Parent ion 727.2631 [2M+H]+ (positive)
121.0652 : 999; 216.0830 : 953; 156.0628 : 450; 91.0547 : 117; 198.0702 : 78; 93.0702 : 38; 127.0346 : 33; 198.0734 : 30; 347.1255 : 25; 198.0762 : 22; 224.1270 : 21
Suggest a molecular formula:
C19H19F2NO4
In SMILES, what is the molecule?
c1ccc(CC(=O)N(CCC(=O)O)Cc2cccc(F)c2F)c(OC)c1
MS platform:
Bruker timsTOF Pro 2
Collision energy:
60 eV
